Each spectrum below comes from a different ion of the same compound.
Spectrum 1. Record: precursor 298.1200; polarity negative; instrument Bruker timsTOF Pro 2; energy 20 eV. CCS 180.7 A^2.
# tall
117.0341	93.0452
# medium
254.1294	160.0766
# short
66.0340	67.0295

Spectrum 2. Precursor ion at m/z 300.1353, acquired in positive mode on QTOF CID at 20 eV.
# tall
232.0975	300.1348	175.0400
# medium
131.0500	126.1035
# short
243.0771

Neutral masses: 299.1273 from 298.1200 as [M-H]-, 299.1280 from 300.1353 as [M+H]+.
{"formula": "C16H17N3O3", "fragments": "from the [M+H]+ precursor, 232.0975 C13H14NO3+; 175.0400 C10H7O3+; 131.0500 C9H7O+; 126.1035 C6H12N3+", "smiles": "CN(CCn1cccn1)Cc1c(C(=O)O)oc2ccccc12", "name": "3-({methyl[2-(1H-pyrazol-1-yl)ethyl]amino}methyl)-1-benzofuran-2-carboxylic acid"}
